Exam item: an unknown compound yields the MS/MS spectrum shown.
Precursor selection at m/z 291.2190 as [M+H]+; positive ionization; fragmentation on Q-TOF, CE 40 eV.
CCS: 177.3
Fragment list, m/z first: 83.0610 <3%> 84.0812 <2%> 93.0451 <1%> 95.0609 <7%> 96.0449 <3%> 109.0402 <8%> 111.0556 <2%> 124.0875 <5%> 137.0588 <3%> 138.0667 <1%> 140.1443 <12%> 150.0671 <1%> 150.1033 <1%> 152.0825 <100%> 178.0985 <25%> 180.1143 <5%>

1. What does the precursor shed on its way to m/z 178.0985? C7H15N
2. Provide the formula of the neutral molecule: C16H26N4O
3. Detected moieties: methoxy, tertiary amine, aniline nitrogen, piperazine, pyrimidine
4. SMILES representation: COc1ccnc(N2CCN(CCC3CCCC3)CC2)n1
